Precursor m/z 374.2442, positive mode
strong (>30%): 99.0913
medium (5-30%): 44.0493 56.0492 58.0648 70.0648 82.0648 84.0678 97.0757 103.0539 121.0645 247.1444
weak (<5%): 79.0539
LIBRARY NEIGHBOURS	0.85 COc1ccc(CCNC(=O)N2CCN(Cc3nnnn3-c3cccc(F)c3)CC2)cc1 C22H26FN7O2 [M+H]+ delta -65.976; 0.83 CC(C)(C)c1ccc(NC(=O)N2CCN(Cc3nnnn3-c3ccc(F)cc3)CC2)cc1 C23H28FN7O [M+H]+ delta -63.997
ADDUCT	[M+H]+
NEUTRAL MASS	373.2365
CANDIDATE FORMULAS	C21H31N3O3 (+1.0 ppm), C18H35ClF3NO (+2.7 ppm), C17H35F3NO2P (+3.1 ppm), C15H32N7O2P (+3.8 ppm); 16 CHNOPSFCl formulas within 5 ppm
FORMULA	C21H31N3O3
PRECURSOR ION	C21H32N3O3+
SMILES	O=C(CN1CCN(C(=O)C(O)Cc2ccccc2)CC1)N1CCCCCC1
INSTRUMENT	Orbitrap ID-X
COLLISION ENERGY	60% (normalized)
